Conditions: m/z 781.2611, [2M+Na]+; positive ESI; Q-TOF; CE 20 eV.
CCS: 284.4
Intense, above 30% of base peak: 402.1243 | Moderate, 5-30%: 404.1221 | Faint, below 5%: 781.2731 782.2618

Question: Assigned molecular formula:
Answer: C21H21N3O2S
Question: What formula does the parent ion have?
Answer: C42H42N6NaO4S2+
